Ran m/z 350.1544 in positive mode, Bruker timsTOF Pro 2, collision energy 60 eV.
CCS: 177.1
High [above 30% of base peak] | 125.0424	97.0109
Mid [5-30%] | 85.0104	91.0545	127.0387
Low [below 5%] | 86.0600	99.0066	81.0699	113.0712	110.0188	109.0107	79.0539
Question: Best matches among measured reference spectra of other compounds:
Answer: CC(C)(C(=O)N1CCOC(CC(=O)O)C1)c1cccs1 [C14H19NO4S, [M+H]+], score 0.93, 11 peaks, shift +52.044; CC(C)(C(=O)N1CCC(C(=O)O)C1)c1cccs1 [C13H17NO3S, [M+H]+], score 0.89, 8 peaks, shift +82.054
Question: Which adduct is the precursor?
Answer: [M+H]+
Question: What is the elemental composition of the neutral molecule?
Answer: C17H23N3O3S
Question: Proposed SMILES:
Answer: CC(C)c1nnc(C2CN(C(=O)C(C)(C)c3cccs3)CCO2)o1
